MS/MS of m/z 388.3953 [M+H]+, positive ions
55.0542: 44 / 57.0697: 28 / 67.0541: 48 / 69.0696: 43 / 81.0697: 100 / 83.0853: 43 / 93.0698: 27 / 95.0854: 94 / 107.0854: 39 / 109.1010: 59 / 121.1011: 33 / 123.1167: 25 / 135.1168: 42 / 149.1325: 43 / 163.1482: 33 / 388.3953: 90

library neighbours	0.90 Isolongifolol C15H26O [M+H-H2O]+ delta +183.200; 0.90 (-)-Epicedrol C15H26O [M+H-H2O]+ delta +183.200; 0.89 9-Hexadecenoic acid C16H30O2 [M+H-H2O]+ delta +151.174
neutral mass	387.3865
formula	C27H49N
precursor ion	C27H50N+
fragments	109.1010 C8H13+; 95.0854 C7H11+; 81.0697 C6H9+
rdbe	4
smiles	CC(C)CCCC(C)C1CCC2C3CCC4CC(N)CCC4(C)C3CCC12C
instrument	Orbitrap ID-X, MSn scans merged into one pseudo-MS2
collision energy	stepped or merged NCE 20/30/40/60
